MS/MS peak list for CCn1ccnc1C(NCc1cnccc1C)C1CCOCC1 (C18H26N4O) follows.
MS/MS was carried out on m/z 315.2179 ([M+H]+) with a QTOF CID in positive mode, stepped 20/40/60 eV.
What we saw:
69.045 = 6 C3H5N2+
81.045 = 5 C4H5N2+
82.053 = 6 C4H6N2+
97.076 = 27 C5H9N2+
106.066 = 19 C7H8N+
109.077 = 7 C6H9N2+
110.084 = 5 C6H10N2+
119.061 = 4 C7H7N2+
120.068 = 4 C7H8N2+
133.076 = 6 C8H9N2+
135.092 = 10 C8H11N2+
147.092 = 6 C9H11N2+
148.099 = 4 C9H12N2+
161.108 = 8 C10H13N2+
163.124 = 52 C10H15N2+
165.137 = 4 C10H17N2+
175.124 = 11 C11H15N2+
193.134 = 100 C11H17N2O+
219.149 = 9 C13H19N2O+
315.219 = 5 C18H27N4O+
